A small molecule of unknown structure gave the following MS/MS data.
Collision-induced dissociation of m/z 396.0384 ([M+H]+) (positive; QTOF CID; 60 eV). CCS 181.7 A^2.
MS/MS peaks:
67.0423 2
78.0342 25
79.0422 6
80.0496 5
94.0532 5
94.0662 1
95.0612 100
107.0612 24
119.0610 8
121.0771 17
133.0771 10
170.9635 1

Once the [M+H]+ adduct is accounted for, M = 396.0384 - 1.0073 = 395.0311 Da.
The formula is C16H18BrN3O2S (+2.1 ppm, RDBE 9).
Candidate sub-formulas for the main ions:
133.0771 C8H9N2+, loss of C8H10BrNO2S
121.0771 C7H9N2+, loss of C9H10BrNO2S
119.0610 C7H7N2+, loss of C9H12BrNO2S
107.0612 C6H7N2+, loss of C10H12BrNO2S
95.0612 C5H7N2+, loss of C11H12BrNO2S
79.0422 C5H5N+, loss of C11H14BrN2O2S
78.0342 C5H4N+, loss of C11H15BrN2O2S
Here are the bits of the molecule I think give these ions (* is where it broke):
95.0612 *N(*)c1ccccn1
79.0422 *c1ccccn1
78.0342 *c1ccccn1
Pretty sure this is c1(N2CCN(S(=O)(=O)c3ccc(Br)c(C)c3)CC2)ccccn1 - formula checks out as C16H18BrN3O2S.
